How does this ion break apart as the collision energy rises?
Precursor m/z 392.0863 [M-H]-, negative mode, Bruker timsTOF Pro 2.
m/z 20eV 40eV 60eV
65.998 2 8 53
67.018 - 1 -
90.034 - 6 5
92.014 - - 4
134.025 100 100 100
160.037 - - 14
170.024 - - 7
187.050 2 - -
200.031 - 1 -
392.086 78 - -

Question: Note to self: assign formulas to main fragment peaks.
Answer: 134.025 C7H4NO2-; 65.998 C3NO-
Question: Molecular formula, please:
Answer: C18H14F3N3O4
Question: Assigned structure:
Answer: CN(CC(=O)Nc1ccccc1C(F)(F)F)C(=O)c1cc(-c2ccco2)on1
